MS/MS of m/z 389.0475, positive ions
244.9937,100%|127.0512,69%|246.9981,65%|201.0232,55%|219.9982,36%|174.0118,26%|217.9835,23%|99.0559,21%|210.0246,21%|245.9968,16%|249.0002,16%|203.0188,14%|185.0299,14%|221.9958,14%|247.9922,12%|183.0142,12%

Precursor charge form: [M+H]+. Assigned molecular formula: C17H13ClN4O3S. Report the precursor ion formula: C17H14ClN4O3S+. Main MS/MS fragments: 244.9937 C12H6ClN2S+; 201.0232 C9H5N4S+; 174.0118 C8H4N3S+; 127.0512 C5H7N2O2+; 99.0559 C4H7N2O+. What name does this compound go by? 1-(2-{[5-(4-chlorophenyl)thieno[2,3-d]pyrimidin-4-yl]oxy}acetyl)imidazolidin-2-one. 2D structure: O=C(COc1ncnc2scc(-c3ccc(Cl)cc3)c12)N1CCNC1=O. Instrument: Bruker timsTOF Pro 2. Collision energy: 60 eV. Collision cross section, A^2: 188.4.
